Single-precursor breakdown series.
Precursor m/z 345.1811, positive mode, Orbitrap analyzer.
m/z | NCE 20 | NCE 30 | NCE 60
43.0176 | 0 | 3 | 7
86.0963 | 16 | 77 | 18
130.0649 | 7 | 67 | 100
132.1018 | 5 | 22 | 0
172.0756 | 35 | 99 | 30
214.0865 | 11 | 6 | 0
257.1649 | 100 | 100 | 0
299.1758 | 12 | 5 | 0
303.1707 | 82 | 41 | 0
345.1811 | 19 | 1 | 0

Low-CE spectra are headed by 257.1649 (C16H21N2O+); high-CE spectra are headed by 130.0649 (C9H8N+).
{"adduct": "[M+H]+", "fragments": "303.1707 C17H23N2O3+, 299.1758 C18H23N2O2+, 257.1649 C16H21N2O+, 214.0865 C13H12NO2+, 172.0756 C11H10NO+, 132.1018 C6H14NO2+, 130.0649 C9H8N+, 86.0963 C5H12N+", "formula": "C19H24N2O4", "smiles": "CC(C)CC(NC(=O)CCn1cc(C(C)=O)c2ccccc21)C(=O)O", "name": "(2S)-2-[3-(3-acetylindol-1-yl)propanoylamino]-4-methylpentanoic acid"}
